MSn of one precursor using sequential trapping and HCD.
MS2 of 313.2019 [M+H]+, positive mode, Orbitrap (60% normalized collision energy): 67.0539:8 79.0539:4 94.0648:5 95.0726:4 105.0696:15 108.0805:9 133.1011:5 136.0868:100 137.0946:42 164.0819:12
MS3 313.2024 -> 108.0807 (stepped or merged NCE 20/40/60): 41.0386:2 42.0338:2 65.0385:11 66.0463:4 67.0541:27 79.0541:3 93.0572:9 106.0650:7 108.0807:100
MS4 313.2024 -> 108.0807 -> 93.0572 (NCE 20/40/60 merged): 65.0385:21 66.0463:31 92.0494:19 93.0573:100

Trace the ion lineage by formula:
C18H25N4O+ -(C11H15N3O)-> C7H10N+ -(CH3)-> C6H7N+
- What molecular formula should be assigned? C18H24N4O
- Structure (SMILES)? CCc1ccc(CCNC(=O)C2CCCc3nnn(C)c32)cc1
